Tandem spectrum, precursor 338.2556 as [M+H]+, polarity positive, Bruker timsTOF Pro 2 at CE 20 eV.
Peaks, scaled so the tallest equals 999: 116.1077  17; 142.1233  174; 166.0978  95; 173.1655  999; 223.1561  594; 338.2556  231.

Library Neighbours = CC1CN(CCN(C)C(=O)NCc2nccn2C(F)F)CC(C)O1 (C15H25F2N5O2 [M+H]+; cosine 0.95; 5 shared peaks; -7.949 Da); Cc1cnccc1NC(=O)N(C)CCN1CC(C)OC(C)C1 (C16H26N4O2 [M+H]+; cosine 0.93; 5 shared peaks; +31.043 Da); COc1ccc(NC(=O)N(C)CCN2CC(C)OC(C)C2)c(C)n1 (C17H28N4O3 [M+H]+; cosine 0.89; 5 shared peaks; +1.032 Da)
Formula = C17H31N5O2
Fragments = 223.1561 C11H19N4O+; 173.1655 C9H21N2O+; 142.1233 C8H16NO+
Name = 1-{2-[(2R,6S)-2,6-dimethylmorpholin-4-yl]ethyl}-3-(1-ethyl-3,5-dimethyl-1H-pyrazol-4-yl)-1-methylurea
Smiles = CCn1nc(C)c(NC(=O)N(C)CCN2CC(C)OC(C)C2)c1C
